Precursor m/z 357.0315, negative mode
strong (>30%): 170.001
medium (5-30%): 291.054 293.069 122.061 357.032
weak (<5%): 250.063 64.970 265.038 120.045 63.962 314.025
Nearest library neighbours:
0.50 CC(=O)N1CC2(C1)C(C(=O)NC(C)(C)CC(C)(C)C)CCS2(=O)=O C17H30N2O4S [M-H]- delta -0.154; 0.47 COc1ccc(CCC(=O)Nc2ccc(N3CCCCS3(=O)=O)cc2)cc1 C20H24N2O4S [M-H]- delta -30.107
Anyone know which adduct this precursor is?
[M-H]-
Suggest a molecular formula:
C14H15ClN2O5S
Give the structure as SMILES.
NC(=O)C1CCS(=O)(=O)C12CN(C(=O)c1ccc(Cl)c(O)c1)C2
Instrument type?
Orbitrap ID-X
CE:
NCE 20
